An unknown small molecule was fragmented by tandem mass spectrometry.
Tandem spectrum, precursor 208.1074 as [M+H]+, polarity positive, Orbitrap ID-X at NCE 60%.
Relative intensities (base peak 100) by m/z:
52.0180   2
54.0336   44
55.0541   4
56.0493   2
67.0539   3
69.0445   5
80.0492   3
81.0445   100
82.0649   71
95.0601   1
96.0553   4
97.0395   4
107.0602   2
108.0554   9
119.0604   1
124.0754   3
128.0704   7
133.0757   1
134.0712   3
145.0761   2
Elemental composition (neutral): C10H13N3O2
SMILES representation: O=C(O)C1CCN(c2cnccn2)CC1
